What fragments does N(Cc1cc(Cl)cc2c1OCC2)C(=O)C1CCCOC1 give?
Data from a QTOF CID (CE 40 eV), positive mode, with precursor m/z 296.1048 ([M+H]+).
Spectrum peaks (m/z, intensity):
77.039 3 C6H5+
85.065 4 C5H9O+
103.055 14 C8H7+
132.057 6
139.032 39 C8H8Cl+
167.027 100 C9H8ClO+
Collision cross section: 167.4
